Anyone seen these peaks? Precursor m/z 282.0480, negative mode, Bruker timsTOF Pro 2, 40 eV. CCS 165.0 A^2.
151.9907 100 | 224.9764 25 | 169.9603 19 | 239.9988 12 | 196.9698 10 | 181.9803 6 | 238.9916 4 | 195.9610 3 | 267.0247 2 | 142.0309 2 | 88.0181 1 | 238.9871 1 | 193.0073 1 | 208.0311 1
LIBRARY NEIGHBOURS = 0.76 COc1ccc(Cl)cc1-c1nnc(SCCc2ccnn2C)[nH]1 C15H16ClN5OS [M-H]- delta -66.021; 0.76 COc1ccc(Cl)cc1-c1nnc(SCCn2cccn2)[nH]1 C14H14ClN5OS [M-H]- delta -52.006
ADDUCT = [M-H]-
NEUTRAL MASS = 283.0546
CANDIDATE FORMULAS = C12H14ClN3OS (+2.4 ppm), C13H15ClNO2P (+8.4 ppm), C13H9N5OS (+8.8 ppm); 40 CHNOPSFCl formulas within 10 ppm
FORMULA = C12H14ClN3OS
FRAGMENTS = 239.9988 C9H7ClN3OS-, 238.9916 C9H6ClN3OS-, 224.9764 C8H4ClN3OS-
NEUTRAL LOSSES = C3H6 (propene) to 239.9988
SMILES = CCCSc1nc(-c2cc(Cl)ccc2OC)n[nH]1
